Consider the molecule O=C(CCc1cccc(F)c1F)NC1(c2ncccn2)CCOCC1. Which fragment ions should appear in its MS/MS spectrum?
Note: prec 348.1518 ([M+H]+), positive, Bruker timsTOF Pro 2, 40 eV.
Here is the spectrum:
peaks <- data.frame(mz_values = c(163.087, 145.077, 141.052, 135.092, 133.077, 118.054),
  intensity_values = c(0.19, 0.04, 0.12, 0.11, 1.00, 0.12),
  ion = c(NA, NA, "C8H7F2+", NA, NA, NA))
